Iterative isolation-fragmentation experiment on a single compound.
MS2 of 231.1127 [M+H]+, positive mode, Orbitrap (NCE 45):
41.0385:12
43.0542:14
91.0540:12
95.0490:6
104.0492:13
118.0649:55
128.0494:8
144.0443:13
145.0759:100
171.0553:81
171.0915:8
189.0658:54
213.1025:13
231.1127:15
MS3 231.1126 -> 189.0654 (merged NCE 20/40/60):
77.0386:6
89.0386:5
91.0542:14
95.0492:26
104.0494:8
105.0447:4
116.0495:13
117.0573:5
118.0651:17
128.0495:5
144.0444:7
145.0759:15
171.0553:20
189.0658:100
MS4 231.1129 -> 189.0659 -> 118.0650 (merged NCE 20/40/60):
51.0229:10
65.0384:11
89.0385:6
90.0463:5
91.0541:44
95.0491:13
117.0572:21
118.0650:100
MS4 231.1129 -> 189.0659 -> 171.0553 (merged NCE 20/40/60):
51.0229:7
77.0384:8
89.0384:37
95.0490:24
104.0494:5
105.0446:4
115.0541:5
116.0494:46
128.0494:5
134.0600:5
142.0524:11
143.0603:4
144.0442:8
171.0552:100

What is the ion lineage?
C13H15N2O2+ -(C3H6)-> C10H9N2O2+ -(H2O)-> C10H7N2O+
FORMULA: C13H14N2O2
SMILES: CC(C)c1nn(-c2ccccc2)cc1C(=O)O
